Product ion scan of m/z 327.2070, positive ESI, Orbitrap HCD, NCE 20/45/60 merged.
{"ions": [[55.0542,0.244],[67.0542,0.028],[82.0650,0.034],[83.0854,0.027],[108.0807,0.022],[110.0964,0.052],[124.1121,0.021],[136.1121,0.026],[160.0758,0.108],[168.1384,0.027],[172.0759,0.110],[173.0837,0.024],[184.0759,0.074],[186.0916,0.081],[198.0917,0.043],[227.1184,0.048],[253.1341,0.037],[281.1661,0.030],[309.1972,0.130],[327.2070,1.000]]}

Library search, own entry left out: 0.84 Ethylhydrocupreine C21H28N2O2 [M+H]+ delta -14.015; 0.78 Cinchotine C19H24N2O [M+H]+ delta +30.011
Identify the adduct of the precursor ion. [M+H]+
Monoisotopic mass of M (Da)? 326.1994
Elemental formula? C20H26N2O2
Q: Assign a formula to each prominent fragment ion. 309.1972 C20H25N2O+, 186.0916 C12H12NO+, 172.0759 C11H10NO+, 160.0758 C10H10NO+, 55.0542 C4H7+
NP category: Alkaloids / Tryptophan alkaloids
Structure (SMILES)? CCC1CN2CCC1CC2C(O)c1ccnc2ccc(OC)cc12
